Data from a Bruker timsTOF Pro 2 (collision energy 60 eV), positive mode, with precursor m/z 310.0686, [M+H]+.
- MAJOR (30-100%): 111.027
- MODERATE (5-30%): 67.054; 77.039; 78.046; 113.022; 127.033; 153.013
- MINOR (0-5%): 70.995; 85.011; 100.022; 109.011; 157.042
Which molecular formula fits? C13H15N3O2S2. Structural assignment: c1cc(C)sc1CNC(=O)Nc1nc2c(s1)COCC2.
